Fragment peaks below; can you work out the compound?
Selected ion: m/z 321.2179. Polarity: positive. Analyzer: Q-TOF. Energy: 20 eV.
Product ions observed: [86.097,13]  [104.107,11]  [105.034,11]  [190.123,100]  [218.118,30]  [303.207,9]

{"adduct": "[M+H]+", "formula": "C18H28N2O3", "smiles": "CCC(C)C(NC(=O)c1ccccc1)C(=O)NCC(C)(O)CC"}
